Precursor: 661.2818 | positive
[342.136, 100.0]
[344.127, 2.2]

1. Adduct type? [2M+Na]+
2. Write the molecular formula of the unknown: C15H21N5OS
3. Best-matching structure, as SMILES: Cc1nc2c(s1)CCCC2CN(C)C(=O)C(C)n1cncn1
4. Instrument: Bruker timsTOF Pro 2
5. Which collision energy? 20/40/60 eV combined
6. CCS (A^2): 252.1
